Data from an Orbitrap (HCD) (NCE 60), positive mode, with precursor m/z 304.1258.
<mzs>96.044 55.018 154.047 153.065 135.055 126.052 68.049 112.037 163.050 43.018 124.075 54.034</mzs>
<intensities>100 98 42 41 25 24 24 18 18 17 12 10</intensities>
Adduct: [M+H]+
Formula: C13H16F3N3O2
Smiles: C1CC(c2cc(=O)n(CC(=O)N(C)CC(F)(F)F)cn2)C1
